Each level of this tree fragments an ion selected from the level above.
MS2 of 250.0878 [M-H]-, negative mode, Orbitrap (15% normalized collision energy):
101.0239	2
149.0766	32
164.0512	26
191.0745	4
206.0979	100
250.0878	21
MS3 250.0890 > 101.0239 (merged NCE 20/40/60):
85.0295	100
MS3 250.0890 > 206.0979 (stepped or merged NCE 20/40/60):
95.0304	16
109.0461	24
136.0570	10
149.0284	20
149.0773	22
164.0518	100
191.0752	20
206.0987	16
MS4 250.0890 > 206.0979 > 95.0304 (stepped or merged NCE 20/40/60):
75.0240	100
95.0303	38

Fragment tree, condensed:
C13H13FNO3- -(C9H8FN)-> C4H5O3-
C13H13FNO3- -(CO2)-> C12H13FNO- -(C6H9NO)-> C6H4F-
{"formula": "C13H14FNO3", "smiles": "C1CC1(C(=O)O)C(=O)N(C)Cc1ccc(F)cc1"}
